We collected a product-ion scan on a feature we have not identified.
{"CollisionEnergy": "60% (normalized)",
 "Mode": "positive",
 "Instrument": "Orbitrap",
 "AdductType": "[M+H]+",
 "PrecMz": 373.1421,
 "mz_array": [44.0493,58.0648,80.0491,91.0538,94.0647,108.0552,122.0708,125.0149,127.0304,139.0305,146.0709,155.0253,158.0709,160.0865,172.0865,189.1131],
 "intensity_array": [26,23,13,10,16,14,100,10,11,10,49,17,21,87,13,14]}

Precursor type [M+H]+; M(neutral) = 373.1421 - 1.0073 = 372.1348 Da.
formula_candidates=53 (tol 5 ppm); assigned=C19H21ClN4O2; error=-1.3 ppm; rdbe=11
Consistent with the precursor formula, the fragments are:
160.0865 C9H10N3+, loss of C10H12ClNO2
146.0709 C8H8N3+, loss of C11H14ClNO2
122.0708 C6H8N3+, loss of C13H14ClNO2
58.0648 C3H8N+, loss of C16H14ClN3O2
44.0493 C2H6N+, loss of C17H16ClN3O2
Substructures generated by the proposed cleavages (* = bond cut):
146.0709 *C1CN(c2ncccn2)CC1*
122.0708 *CN(C*)c1ncccn1
All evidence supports C19H21ClN4O2 with the connectivity Cc1cc(OCC(=O)N2CC3CN(c4ncccn4)CC3C2)ccc1Cl.
